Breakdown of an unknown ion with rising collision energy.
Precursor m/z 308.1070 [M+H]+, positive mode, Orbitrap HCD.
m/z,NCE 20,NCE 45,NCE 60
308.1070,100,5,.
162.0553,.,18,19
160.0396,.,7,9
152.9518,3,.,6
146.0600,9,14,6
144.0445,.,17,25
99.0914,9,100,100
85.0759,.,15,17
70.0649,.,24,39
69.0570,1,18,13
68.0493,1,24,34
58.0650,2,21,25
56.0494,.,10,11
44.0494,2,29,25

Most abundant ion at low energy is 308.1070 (C14H18N3O3S+); at high energy it is 99.0914 (C5H11N2+).
{"formula": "C14H17N3O3S", "smiles": "O=c1[nH]ccc2c(S(=O)(=O)N3CCCNCC3)cccc12", "name": "Hydroxyfasudil"}
